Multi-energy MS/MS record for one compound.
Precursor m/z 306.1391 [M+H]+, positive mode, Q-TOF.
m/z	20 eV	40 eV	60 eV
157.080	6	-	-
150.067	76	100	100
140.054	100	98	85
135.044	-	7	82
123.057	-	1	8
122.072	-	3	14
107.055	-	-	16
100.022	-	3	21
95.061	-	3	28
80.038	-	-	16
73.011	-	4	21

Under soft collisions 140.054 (C7H10NS+) leads; under hard collisions 150.067 (C7H8N3O+) leads.
Write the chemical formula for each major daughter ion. 150.067 C7H8N3O+, 140.054 C7H10NS+, 135.044 C6H5N3O+, 122.072 C6H8N3+, 100.022 C4H6NS+, 95.061 C5H7N2+, 80.038 C4H4N2+. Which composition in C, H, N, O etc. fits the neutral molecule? C14H19N5OS. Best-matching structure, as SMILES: CCc1ncc(NC(=O)NC(C)(C)c2ncc(C)s2)cn1.
